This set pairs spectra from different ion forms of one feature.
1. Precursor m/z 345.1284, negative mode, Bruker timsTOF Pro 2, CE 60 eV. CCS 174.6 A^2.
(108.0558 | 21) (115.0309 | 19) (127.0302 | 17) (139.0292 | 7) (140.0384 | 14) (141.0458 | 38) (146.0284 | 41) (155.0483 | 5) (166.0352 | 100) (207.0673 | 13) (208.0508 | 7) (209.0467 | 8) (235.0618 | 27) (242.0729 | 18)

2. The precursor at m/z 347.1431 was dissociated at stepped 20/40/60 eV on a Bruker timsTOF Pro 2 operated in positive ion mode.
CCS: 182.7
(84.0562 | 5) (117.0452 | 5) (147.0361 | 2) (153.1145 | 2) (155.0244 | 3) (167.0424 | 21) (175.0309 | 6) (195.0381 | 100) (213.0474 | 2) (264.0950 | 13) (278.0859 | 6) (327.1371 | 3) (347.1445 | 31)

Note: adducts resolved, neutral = 346.1357 from 345.1284 as [M-H]-; 346.1358 from 347.1431 as [M+H]+.
1. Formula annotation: C16H16F2N6O
2. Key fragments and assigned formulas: from the [M+H]+ precursor, 264.0950 C13H12F2N3O+; 195.0381 C9H5F2N2O+; 175.0309 C9H4FN2O+; 167.0424 C8H5F2N2+; 84.0562 C3H6N3+
3. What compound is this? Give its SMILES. c1(C2CCCN2C(=O)c2cccc3[nH]c(C(F)F)nc23)nncn1C
